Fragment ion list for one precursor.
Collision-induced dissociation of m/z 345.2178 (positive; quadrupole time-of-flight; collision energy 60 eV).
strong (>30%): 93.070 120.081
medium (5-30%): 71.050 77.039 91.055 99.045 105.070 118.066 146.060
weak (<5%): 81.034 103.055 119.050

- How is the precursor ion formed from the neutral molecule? [M+H]+
- Best-fit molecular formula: C20H28N2O3
- Output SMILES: C1(C)CCCCN1Cc1ccccc1CNC(=O)C1CC(C(=O)O)C1
